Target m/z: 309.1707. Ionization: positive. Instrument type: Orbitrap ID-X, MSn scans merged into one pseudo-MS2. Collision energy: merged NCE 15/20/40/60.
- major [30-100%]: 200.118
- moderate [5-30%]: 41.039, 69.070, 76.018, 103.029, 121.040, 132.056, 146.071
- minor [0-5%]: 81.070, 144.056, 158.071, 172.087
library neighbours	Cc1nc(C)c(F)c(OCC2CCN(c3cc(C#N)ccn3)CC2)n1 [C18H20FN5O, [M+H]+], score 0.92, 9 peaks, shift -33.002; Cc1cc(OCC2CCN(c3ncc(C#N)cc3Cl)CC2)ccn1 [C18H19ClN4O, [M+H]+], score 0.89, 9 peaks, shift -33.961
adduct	[M+H]+
candidate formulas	C10H21F5N4O (-0.4 ppm), C18H28S2 (+0.6 ppm), C18H20N4O (-0.9 ppm), C15H29FOS2 (-3.1 ppm), C15H26F2O2S (+4.1 ppm); 13 CHNOPSFCl formulas within 5 ppm
formula	C18H20N4O
fragments	200.118 C12H14N3+, 132.056 C7H6N3+, 103.029 C6H3N2+, 76.018 C5H2N+, 69.070 C5H9+
smiles	C1(COc2ncccc2C)CCN(c2cccc(C#N)n2)CC1
